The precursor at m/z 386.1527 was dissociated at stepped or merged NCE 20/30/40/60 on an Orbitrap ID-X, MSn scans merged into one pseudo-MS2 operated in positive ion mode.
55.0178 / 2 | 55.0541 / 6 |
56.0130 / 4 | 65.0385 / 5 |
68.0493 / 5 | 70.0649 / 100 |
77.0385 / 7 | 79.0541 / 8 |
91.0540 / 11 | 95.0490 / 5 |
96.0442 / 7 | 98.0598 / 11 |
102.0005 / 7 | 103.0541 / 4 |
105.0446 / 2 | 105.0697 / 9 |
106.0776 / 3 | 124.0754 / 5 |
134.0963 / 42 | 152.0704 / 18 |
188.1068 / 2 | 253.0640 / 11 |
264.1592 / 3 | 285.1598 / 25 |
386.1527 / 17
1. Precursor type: [M+H]+
2. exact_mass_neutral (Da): 385.1460
3. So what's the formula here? C20H23N3O3S
4. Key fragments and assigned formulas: 285.1598 C17H21N2O2+, 253.0640 C11H13N2O3S+, 152.0704 C8H10NO2+, 134.0963 C9H12N+, 105.0697 C8H9+, 98.0598 C5H8NO+, 91.0540 C7H7+, 70.0649 C4H8N+
5. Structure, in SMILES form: Cc1ccc(N2CC(C(=O)N3CCC(Oc4nccs4)C3)CC2=O)cc1C
6. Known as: 1-(3,4-dimethylphenyl)-4-[3-(1,3-thiazol-2-yloxy)pyrrolidine-1-carbonyl]pyrrolidin-2-one
